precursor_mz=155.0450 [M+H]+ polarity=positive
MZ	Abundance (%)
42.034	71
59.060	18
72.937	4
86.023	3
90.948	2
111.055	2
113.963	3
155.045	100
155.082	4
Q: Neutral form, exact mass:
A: 154.0378
Q: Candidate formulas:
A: C4H8F2N2S (+0.6 ppm), C6H6N2O3 (-0.8 ppm)
Q: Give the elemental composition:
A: C6H6N2O3
Q: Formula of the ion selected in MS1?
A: C6H7N2O3+
Q: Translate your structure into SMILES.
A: n1cn(C)c(=O)cc1C(=O)O
Q: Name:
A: 1-methyl-6-oxo-1,6-dihydropyrimidine-4-carboxylic acid
Q: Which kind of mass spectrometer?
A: Orbitrap ID-X
Q: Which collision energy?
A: merged NCE 20/30/60
